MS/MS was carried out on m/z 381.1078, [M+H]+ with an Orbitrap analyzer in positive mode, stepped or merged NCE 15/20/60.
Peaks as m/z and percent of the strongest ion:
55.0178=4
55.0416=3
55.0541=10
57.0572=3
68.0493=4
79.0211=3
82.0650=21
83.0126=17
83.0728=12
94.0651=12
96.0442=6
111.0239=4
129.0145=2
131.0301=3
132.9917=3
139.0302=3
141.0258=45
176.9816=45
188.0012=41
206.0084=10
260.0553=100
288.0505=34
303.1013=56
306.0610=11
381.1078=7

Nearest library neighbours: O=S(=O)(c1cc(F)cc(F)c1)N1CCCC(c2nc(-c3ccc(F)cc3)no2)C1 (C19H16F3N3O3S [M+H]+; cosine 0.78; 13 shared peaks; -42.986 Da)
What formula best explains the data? C18H18F2N2O3S
Fragment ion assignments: 288.0505 C12H12F2NO3S+; 260.0553 C11H12F2NO2S+; 176.9816 C6H3F2O2S+
Report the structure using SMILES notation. C1CC(C(=O)Nc2ccccc2)CCN1S(=O)(=O)c1cccc(F)c1F
